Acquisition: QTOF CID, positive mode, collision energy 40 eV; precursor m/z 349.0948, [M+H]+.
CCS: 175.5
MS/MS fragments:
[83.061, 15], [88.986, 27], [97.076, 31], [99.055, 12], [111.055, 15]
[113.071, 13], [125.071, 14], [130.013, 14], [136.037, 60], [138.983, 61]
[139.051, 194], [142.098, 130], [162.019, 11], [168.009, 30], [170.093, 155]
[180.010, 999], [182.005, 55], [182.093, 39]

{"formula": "C13H15F3N4O2S", "smiles": "s1c(C)nc(C(F)(F)F)c1CN1CCN2C(=O)C(=O)NCC2C1"}
